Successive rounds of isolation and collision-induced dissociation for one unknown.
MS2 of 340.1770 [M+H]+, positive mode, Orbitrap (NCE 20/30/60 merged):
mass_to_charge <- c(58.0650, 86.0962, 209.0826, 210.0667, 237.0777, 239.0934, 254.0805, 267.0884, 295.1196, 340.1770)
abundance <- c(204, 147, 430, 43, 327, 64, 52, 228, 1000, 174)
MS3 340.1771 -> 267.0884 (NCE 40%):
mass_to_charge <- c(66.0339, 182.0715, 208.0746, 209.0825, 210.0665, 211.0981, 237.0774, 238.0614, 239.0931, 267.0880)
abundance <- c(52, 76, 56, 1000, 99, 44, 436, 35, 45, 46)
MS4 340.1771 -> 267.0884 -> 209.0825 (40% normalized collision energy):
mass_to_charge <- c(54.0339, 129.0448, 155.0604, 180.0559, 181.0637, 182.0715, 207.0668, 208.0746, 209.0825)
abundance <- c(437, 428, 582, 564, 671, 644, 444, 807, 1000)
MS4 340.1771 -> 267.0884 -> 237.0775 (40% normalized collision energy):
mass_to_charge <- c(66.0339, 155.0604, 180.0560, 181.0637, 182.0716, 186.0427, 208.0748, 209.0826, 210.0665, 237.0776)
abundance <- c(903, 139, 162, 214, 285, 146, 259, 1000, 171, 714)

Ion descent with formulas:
C18H22N5O2+ -(C4H11N)-> C14H11N4O2+ -(C2H2O2)-> C12H9N4+
C18H22N5O2+ -(C4H11N)-> C14H11N4O2+ -(CH2O)-> C13H9N4O+
Question: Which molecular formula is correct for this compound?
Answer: C18H21N5O2
Question: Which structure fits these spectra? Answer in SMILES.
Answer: CN(C)CCCNc1ccn2ncc(-c3ccc4c(c3)OCO4)c2n1
Question: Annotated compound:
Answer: RET-IN-3
